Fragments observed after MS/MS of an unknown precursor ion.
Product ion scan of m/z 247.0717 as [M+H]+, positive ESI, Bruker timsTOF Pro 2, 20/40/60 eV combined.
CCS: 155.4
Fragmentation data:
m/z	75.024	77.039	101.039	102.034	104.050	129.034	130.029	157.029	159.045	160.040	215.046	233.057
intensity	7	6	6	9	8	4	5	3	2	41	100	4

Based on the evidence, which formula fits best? C12H10N2O4
Can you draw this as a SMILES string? COC(=O)c1cc(-c2ccc3c(c2)OCO3)[nH]n1
Which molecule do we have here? methyl 5-(1,3-dioxaindan-5-yl)-1H-pyrazole-3-carboxylate
